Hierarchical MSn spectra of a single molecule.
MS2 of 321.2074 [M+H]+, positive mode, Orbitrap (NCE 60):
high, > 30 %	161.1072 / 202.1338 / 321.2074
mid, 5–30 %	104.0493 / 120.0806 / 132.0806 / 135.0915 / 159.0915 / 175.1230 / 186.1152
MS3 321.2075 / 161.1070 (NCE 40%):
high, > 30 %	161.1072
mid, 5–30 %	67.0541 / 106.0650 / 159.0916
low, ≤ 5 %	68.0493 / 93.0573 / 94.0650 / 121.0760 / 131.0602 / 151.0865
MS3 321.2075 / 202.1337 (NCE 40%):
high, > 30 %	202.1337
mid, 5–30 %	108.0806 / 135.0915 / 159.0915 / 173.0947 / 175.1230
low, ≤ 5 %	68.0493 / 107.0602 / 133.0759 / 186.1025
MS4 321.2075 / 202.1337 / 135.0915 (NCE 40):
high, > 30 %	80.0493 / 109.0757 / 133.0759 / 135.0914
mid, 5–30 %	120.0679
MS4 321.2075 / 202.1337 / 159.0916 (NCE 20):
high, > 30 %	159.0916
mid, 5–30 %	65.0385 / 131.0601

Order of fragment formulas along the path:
C20H25N4+, minus C10H12N2 gives C10H13N2+
C20H25N4+, minus C8H9N gives C12H16N3+, minus C4H5N gives C8H11N2+
C20H25N4+, minus C8H9N gives C12H16N3+, minus C2H5N gives C10H11N2+
formula	C20H24N4
smiles	c1ccc(N2CCN(c3nc(C4CC4)nc4c3CCC4)CC2)cc1
